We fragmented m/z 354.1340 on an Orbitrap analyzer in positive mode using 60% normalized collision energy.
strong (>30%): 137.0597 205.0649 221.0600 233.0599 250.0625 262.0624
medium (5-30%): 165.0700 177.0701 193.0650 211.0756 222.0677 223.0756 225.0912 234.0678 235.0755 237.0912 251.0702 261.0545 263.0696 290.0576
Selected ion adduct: [M+H]+. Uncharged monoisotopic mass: 353.1263. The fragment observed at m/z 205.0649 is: C15H9O+. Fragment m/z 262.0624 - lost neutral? C3H10NO2. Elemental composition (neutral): C20H19NO5. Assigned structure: COc1cc2c(cc1O)C1(Cc3ccc4c(c3C1=O)OCO4)N(C)CC2. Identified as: Parfumine. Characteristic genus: Fumaria.
